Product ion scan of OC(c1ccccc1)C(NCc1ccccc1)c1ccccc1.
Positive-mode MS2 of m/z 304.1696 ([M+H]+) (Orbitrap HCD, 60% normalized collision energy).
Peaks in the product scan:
77.0382 , 5
91.0538 , 100
95.0487 , 9
105.0330 , 78
178.0775 , 2
